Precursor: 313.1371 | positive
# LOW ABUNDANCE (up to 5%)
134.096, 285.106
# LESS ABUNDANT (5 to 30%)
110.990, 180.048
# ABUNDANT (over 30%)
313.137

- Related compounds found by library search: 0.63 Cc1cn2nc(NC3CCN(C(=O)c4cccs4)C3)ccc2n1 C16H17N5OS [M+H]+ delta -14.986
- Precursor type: [M+H]+
- Molecular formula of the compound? C18H20N2OS
- Formula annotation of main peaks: 180.048 C9H10NOS+; 110.990 C5H3OS+
- Detected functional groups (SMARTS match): amide; tertiary amine; benzene ring; pyrrolidine; thiophene
- Structure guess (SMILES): O=C(c1ccsc1)N1CCC(N2CCc3ccccc3C2)C1
- MS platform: Orbitrap ID-X
- Energy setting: 20% (normalized)
